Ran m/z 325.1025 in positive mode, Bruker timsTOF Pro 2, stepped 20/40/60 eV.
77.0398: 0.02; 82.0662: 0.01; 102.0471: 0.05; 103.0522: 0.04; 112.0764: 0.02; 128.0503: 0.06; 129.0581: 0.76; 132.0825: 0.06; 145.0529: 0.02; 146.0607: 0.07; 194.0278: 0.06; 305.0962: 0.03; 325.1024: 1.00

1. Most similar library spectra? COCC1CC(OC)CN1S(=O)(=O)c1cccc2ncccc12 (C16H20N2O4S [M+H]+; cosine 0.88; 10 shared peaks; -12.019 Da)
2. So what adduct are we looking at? [M+H]+
3. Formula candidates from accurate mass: C12H18F2N2O4S (-1.0 ppm), C15H17FN2O3S (+2.6 ppm), C12H21ClF4OS (+4.5 ppm), C10H20N4O4S2 (+8.1 ppm), C13H17ClN6S (+8.7 ppm); 77 CHNOPSFCl formulas within 10 ppm
4. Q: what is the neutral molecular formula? C15H17FN2O3S
5. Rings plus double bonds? 8
6. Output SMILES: O=S(=O)(c1cccc2ncccc12)N1CCCC(F)(CO)C1
